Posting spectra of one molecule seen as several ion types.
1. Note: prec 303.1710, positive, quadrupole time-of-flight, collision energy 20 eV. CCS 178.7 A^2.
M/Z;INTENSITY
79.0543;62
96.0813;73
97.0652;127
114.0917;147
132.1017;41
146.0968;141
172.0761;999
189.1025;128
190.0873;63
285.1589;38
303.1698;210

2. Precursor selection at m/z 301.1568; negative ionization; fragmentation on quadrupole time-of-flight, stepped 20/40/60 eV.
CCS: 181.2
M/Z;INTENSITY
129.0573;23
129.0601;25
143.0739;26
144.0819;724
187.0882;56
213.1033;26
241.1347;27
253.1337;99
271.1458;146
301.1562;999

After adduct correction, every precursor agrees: 302.1637 from 303.1710 as [M+H]+; 302.1641 from 301.1568 as [M-H]-.
Q: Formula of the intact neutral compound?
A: C17H22N2O3
Q: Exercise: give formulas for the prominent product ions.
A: from the [M+H]+ precursor, 189.1025 C11H13N2O+, 172.0761 C11H10NO+, 146.0968 C10H12N+, 114.0917 C6H12NO+, 97.0652 C6H9O+
Q: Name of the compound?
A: N-[3,3-bis(hydroxymethyl)cyclobutyl]-4,5-dimethyl-1H-indole-2-carboxamide
Q: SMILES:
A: Cc1ccc2[nH]c(C(=O)NC3CC(CO)(CO)C3)cc2c1C
